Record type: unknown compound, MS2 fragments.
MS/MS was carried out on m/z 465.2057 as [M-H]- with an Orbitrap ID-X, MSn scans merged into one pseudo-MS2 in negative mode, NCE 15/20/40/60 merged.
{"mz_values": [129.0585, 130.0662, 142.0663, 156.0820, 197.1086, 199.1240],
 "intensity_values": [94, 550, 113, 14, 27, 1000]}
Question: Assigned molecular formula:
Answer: C27H26N6O2
Question: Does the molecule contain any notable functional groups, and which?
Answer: urea, benzene ring, pyridine, indole, piperidine
Question: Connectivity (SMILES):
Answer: O=C(Nc1cccc(Cn2nc3ccccn3c2=O)c1)N1CCCC(c2cc3ccccc3[nH]2)C1
